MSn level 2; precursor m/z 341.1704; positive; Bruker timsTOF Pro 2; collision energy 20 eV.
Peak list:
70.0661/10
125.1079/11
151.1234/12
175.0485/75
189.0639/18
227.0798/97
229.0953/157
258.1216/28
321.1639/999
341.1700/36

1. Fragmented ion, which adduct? [M+H]+
2. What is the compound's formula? C15H19F3N6
3. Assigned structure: Cn1nncc1CNC1CCN(c2ccc(C(F)(F)F)cn2)CC1
